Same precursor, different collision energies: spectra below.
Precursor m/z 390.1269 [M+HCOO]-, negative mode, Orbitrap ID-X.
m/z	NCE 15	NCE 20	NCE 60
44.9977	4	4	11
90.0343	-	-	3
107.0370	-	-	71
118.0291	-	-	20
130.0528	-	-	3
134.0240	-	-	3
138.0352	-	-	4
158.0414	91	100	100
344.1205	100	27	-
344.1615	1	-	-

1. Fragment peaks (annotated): 344.1205 C18H16F2N3O2-; 118.0291 C7H4NO-; 107.0370 C6H5NO-
2. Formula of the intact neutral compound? C18H17F2N3O2
3. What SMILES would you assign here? CCn1cc(NC(=O)Nc2ccc(OC(F)F)cc2)c2ccccc21
